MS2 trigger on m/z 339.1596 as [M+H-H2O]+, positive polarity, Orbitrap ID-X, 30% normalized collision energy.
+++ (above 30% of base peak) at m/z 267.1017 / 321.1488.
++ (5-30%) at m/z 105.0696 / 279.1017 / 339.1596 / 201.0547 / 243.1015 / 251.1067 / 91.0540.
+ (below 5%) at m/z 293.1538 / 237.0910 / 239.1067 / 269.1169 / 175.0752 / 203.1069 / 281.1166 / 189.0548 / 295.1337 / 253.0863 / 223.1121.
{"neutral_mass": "356.1624", "fragments": "321.1488 C21H21O3+, 279.1017 C18H15O3+, 267.1017 C17H15O3+, 251.1067 C17H15O2+, 243.1015 C15H15O3+, 201.0547 C12H9O3+, 105.0696 C8H9+, 91.0540 C7H7+", "formula": "C21H24O5", "rdbe": "10", "class": "Stilbenes", "groups": "carboxylic acid, alcohol, methoxy, benzene ring", "smiles": "COc1cc(CCc2ccccc2)c(C(=O)O)c2c1CC(C(C)(C)O)O2"}
